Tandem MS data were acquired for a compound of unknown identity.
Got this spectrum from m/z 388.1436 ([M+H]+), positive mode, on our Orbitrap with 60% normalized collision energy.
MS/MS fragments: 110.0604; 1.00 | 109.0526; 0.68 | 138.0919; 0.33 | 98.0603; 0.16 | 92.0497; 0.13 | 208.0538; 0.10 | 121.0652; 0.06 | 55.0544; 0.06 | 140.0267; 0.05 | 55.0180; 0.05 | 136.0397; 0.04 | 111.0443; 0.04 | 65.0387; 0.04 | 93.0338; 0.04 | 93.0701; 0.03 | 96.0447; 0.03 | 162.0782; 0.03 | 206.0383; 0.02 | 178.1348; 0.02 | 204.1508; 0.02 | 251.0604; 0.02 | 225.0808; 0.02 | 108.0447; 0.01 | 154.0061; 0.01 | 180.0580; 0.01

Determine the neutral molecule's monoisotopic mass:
387.1350
Main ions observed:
208.0538 C11H11ClNO+, 138.0919 C8H12NO+, 110.0604 C6H8NO+, 98.0603 C5H8NO+, 92.0497 C6H6N+
Determine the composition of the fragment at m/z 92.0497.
C6H6N+
From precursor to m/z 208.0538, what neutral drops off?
C9H12N2O2
What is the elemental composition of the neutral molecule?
C20H22ClN3O3
IHD?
11
Please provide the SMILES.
CCOc1ccccc1NC(=O)NCC1CC(=O)N(c2ccc(Cl)cc2)C1
